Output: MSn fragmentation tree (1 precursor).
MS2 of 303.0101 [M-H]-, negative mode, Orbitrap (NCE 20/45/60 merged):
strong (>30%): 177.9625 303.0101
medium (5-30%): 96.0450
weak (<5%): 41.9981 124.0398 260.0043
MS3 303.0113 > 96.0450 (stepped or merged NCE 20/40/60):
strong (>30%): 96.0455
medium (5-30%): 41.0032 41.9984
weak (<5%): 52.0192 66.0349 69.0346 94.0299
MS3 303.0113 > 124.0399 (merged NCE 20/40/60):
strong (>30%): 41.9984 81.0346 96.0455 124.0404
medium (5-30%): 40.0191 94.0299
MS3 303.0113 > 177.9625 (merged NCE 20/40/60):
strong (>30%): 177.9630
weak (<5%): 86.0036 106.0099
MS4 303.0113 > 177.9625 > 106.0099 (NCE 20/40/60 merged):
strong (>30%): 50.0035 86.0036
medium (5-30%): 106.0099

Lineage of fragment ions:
C12H10Cl2FN2O2- -(C7H4Cl2FNO)-> C5H6NO-
C12H10Cl2FN2O2- -(C6H4Cl2FN)-> C6H6NO2-
C12H10Cl2FN2O2- -(C6H7NO2)-> C6H3Cl2FN- -(Cl2H2)-> C6HFN-
Which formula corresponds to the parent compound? C12H11Cl2FN2O2. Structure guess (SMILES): c1(Cl)cc(NC(=O)C2CCCC(=O)N2)cc(Cl)c1F.
